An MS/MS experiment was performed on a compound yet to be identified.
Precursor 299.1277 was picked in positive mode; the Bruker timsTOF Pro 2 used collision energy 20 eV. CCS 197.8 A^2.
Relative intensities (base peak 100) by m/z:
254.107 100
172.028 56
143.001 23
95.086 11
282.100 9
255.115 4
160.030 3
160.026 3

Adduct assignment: [M+H]+
Neutral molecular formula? C13H19ClN4O2
Enter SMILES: Cn1ncc(Cl)c1C(=O)NCC1CCC(C(N)=O)CC1
